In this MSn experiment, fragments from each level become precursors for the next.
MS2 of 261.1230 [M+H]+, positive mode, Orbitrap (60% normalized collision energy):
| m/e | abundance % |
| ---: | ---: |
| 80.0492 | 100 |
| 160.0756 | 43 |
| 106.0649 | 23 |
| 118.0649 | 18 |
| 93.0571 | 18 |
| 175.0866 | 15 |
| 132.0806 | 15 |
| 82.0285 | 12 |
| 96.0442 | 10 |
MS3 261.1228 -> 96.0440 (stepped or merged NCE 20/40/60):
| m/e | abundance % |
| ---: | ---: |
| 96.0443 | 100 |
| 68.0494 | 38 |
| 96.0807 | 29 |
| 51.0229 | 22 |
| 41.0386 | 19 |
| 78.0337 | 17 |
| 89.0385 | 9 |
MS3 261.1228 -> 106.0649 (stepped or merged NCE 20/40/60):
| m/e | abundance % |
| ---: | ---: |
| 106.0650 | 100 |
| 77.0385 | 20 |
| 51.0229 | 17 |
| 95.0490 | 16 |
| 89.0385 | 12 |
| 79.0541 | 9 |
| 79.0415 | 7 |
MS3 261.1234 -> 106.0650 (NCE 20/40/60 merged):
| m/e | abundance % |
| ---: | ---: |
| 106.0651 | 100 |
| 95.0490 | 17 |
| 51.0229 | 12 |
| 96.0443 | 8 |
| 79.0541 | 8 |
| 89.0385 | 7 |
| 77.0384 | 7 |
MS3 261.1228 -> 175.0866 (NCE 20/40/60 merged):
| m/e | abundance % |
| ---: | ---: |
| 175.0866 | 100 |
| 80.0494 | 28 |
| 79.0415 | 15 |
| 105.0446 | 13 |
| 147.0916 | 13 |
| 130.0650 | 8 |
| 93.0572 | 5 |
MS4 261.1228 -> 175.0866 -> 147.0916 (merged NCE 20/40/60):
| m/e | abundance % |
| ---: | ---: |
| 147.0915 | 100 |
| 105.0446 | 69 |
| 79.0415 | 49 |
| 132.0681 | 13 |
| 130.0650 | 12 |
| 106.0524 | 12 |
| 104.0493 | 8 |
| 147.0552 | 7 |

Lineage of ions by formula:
C14H17N2O3+ -(C9H11NO2)-> C5H6NO+
C14H17N2O3+ -(C7H9NO3)-> C7H8N+
C14H17N2O3+ -(C7H9NO3)-> C7H8N+
C14H17N2O3+ -(C4H6O2)-> C10H11N2O+ -(CO)-> C9H11N2+
Formula	C14H16N2O3
Smiles	O=C(O)C1CCC(=O)N(C2CC2)C1c1ccncc1
